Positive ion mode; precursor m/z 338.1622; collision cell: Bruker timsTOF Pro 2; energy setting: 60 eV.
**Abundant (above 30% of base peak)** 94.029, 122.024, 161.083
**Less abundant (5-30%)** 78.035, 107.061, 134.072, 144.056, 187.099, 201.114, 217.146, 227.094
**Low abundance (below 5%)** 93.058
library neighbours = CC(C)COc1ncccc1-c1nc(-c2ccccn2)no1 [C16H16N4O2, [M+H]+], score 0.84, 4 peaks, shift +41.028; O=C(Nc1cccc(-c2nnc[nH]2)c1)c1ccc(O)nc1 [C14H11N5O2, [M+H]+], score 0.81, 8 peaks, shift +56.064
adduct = [M+H]+
candidate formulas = C18H19N5O2 (+3.1 ppm), C18H27NOS2 (+4.5 ppm), C15H23ClF3N3 (+4.9 ppm), C13H20ClN9 (+5.6 ppm), C9H22F3N5O5 (-7.1 ppm); 35 CHNOPSFCl formulas within 10 ppm
formula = C18H19N5O2
smiles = CC(C)(C)c1cc(NC(=O)c2ccc(O)nc2)n(-c2ccccn2)n1
